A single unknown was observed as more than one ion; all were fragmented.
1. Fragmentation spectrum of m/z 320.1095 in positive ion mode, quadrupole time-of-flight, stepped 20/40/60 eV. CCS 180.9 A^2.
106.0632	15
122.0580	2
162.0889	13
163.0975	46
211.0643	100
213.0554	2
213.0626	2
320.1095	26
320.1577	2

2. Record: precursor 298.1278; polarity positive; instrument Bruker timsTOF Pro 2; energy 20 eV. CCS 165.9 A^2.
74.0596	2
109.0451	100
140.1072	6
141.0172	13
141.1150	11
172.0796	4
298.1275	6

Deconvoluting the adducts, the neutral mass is 297.1203 from 320.1095 as [M+Na]+, 297.1205 from 298.1278 as [M+H]+.
Formula: C15H20FNO2S
Fragments: from the [M+H]+ precursor, 172.0796 C8H14NOS+, 141.1150 C8H15NO+, 141.0172 C7H6FS+, 140.1072 C8H14NO+, 109.0451 C7H6F+
Smiles: Fc1ccc(CS(=O)C(C)C(=O)NC2CCCC2)cc1
